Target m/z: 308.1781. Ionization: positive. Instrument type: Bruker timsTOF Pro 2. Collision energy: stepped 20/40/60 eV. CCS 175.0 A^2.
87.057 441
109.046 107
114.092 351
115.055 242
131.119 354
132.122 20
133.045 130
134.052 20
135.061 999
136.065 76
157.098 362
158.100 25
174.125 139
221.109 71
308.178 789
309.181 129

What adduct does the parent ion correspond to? [M+H]+. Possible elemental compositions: C17H26NO2P (+2.3 ppm), C16H22FN3O2 (+4.0 ppm), C11H22F5N3O (+8.2 ppm), C9H19F2N9O (+9.0 ppm); 19 CHNOPSFCl formulas within 10 ppm. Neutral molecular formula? C16H22FN3O2. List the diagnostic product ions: 109.046 = fluorobenzyl. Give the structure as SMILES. O=C(NCCN1CCOCC1)NC1CCc2cc(F)ccc21.
